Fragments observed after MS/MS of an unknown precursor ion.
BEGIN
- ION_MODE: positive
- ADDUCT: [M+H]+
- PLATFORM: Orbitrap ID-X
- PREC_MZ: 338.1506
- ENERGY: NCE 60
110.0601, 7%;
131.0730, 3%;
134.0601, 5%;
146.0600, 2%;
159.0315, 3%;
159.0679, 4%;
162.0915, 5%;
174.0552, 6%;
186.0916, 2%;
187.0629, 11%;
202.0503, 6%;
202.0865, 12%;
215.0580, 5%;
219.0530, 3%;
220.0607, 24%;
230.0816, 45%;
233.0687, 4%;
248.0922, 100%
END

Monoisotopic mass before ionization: 337.1426. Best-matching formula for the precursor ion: C19H20N3O3+. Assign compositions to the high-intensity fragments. 230.0816 C13H12NO3+; 215.0580 C12H9NO3+; 202.0865 C12H12NO2+; 202.0503 C11H8NO3+; 187.0629 C11H9NO2+; 174.0552 C10H8NO2+; 162.0915 C10H12NO+; 159.0679 C10H9NO+. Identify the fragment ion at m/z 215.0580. C12H9NO3+. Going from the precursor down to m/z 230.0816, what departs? C6H8N2. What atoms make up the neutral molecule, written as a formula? C19H19N3O3. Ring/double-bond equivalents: 12. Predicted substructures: amide; methoxy; benzene ring; pyridine. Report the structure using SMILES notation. CCn1cc(C(=O)NCc2ccccn2)c(=O)c2cc(OC)ccc21. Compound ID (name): 1-ethyl-6-methoxy-4-oxo-N-(pyridin-2-ylmethyl)-1,4-dihydroquinoline-3-carboxamide.
